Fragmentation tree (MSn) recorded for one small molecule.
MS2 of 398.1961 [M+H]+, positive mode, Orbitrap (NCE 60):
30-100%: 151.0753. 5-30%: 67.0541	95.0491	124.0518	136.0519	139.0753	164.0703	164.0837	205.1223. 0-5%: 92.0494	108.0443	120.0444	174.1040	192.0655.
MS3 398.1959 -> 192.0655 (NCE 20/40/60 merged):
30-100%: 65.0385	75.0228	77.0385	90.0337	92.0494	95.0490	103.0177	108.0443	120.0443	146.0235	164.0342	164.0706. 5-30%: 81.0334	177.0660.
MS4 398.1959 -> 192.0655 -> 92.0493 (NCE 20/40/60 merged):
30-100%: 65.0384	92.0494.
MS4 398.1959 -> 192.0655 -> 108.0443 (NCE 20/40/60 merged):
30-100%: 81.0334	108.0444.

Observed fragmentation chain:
C23H28NO5+ -(C13H18O2)-> C10H10NO3+ -(C4H4O3)-> C6H6N+
C23H28NO5+ -(C13H18O2)-> C10H10NO3+ -(C4H4O2)-> C6H6NO+
What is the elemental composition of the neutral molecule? C23H27NO5
Name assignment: ethyl 4-({[1-(3,4-dimethoxyphenyl)cyclopentyl]carbonyl}amino)benzoate
Structure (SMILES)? CCOC(=O)c1ccc(NC(=O)C2(c3ccc(OC)c(OC)c3)CCCC2)cc1
